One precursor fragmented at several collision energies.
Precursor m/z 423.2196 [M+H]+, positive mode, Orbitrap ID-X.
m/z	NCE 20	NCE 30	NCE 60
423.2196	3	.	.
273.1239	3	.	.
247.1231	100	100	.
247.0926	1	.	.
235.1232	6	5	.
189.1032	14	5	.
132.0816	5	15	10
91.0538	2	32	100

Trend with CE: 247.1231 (C17H15N2+) dominant early, 91.0538 (C7H7+) dominant late.
Q: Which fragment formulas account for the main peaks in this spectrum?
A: 247.1231 C17H15N2+, 189.1032 C8H14FN2O2+, 132.0816 C6H11FNO+, 91.0538 C7H7+
Q: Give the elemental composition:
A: C24H27FN4O2
Q: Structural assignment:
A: FC1(CO)CCN(CC(=O)NCc2cn(Cc3ccccc3)nc2-c2ccccc2)C1
